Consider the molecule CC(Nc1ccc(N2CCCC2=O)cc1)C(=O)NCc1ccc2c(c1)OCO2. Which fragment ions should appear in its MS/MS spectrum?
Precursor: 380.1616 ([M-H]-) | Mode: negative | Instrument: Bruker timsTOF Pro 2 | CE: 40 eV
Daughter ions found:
Strong	91.019 [C6H3O-] 120.045 [C7H6NO-] 121.029 [C7H5O2-]
Medium	148.041 [C8H6NO2-] 201.102 [C12H13N2O-]
Weak	380.163 [C21H22N3O4-]
Collision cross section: 208.4
